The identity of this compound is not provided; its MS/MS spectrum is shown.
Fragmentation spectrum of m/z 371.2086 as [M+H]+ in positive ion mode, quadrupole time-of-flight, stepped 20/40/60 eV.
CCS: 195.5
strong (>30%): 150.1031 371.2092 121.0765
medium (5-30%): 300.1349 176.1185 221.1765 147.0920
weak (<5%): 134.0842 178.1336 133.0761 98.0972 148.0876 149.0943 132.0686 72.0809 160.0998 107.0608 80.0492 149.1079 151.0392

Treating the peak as [M+H]+ leaves a neutral of 371.2086 - 1.0073 = 370.2013 Da.
Accurate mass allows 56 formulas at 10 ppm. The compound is C20H26N4O3 (+2.2 ppm, 10 rings plus double bonds).
Interpreting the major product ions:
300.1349 C16H18N3O3+, loss of C4H9N
221.1765 C12H21N4+, loss of C8H6O3
178.1336 C10H16N3+, loss of C10H11NO3
176.1185 C10H14N3+, loss of C10H13NO3
150.1031 C8H12N3+, loss of C12H15NO3
147.0920 C9H11N2+, loss of C11H16N2O3
134.0842 C8H10N2+, loss of C12H17N2O3
133.0761 C8H9N2+, loss of C12H18N2O3
121.0765 C7H9N2+, loss of C13H18N2O3
Fragmentation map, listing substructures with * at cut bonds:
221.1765 *NCc1ccnc(N2CCN(CC)CC2)c1
This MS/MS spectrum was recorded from Oc1ccc(OC)cc1C(=O)NCc1ccnc(N2CCN(CC)CC2)c1, which has the formula C20H26N4O3.
